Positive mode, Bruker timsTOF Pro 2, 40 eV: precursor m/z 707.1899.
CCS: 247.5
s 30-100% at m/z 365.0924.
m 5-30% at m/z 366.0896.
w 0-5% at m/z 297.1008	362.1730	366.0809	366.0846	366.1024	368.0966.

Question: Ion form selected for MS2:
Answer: [2M+Na]+
Question: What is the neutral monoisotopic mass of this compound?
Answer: 342.1014
Question: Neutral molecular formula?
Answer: C16H17F3N2OS
